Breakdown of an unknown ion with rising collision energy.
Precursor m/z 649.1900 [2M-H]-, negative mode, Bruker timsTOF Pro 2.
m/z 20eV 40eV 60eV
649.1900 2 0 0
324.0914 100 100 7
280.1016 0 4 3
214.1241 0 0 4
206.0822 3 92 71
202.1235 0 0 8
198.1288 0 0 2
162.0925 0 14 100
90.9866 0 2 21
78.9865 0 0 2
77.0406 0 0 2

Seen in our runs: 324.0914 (C15H18NO5S-) tops the low-energy scan, 162.0925 (C10H12NO-) tops the high-energy scan.
{"fragments": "324.0914 C15H18NO5S-, 206.0822 C11H12NO3-, 162.0925 C10H12NO-, 90.9866 C2H3O2S-", "formula": "C15H19NO5S", "smiles": "N(CCC)(C(=O)c1cccc(C(=O)O)c1)C1CCS(=O)(=O)C1", "name": "3-[(1,1-dioxo-1lambda6-thiolan-3-yl)(propyl)carbamoyl]benzoic acid"}
